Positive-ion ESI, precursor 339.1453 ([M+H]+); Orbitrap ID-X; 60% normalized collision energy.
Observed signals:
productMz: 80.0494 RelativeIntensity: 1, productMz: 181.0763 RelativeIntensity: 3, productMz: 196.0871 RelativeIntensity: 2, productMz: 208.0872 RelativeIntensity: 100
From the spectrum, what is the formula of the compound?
C18H18N4O3
What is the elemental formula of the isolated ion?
C18H19N4O3+
Q: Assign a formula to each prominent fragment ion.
208.0872 C13H10N3+
What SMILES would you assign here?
CCOC(=O)CNC(=O)Cn1c(-c2cccnc2)nc2ccccc21
